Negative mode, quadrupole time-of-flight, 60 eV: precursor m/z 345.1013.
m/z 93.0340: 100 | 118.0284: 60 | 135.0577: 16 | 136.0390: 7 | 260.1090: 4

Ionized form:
[M-H]-
Empirical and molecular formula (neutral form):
C18H19ClN2O3
Substructures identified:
amide, benzene ring, aryl chloride
Propose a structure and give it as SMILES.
NC(=O)c1ccc(OCC(=O)NCCCc2ccc(Cl)cc2)cc1
Compound:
4-({[3-(4-chlorophenyl)propyl]carbamoyl}methoxy)benzamide
